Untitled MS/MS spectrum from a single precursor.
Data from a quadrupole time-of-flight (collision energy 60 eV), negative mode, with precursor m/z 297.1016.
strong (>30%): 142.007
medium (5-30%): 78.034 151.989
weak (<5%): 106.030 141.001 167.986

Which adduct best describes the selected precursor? [M-H]-. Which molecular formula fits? C14H19ClN2O3. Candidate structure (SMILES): CCN(CC)C(=O)CCC(=O)Nc1cccc(Cl)c1O.
